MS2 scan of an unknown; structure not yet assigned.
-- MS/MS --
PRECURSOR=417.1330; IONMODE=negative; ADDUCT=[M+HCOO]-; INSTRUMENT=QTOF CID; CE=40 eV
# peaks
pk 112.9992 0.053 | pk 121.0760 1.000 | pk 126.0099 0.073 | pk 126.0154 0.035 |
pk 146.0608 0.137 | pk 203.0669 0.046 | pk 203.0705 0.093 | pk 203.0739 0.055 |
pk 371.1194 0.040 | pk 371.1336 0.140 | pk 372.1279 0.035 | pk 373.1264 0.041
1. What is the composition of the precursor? C20H22ClN4O4-
2. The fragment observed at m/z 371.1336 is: C19H20ClN4O2-
3. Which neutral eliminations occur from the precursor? CH2O2 (formic acid from the adduct) to 371.1336
4. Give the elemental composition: C19H21ClN4O2
5. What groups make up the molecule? lactam, urea, benzene ring, pyridine, aryl chloride
6. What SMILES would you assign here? c1(NC(=O)NC2CCCN(c3ccccc3Cl)C2=O)ccc(C)nc1C
7. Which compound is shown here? 1-[1-(2-chlorophenyl)-2-oxopiperidin-3-yl]-3-(2,6-dimethylpyridin-3-yl)urea
